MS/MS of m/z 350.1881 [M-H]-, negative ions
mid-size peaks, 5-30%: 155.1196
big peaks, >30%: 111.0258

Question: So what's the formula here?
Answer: C18H26FN3O3
Question: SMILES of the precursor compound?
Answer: CCNC(=O)C1CCCN(C(=O)NC(C)COc2ccc(F)cc2)C1
Question: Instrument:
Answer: Bruker timsTOF Pro 2
Question: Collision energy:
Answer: 20 eV
Question: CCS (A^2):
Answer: 185.9
